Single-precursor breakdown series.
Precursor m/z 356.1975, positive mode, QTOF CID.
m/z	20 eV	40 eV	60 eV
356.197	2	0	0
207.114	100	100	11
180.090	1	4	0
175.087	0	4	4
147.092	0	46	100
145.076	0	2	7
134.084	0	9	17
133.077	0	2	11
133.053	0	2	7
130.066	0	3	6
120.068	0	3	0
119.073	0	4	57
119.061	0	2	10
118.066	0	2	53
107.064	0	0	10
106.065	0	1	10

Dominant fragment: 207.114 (C11H15N2O2+) at low energy, 147.092 (C9H11N2+) at high energy.
Adduct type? [M+H]+. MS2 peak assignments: 207.114 C11H15N2O2+, 147.092 C9H11N2+, 134.084 C8H10N2+, 133.077 C8H9N2+, 119.073 C8H9N+, 118.066 C8H8N+, 106.065 C7H8N+. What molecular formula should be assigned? C20H25N3O3. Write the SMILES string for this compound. C(=O)(COC)Nc1ccc(NC(C)C(=O)Nc2cc(C)ccc2C)cc1.
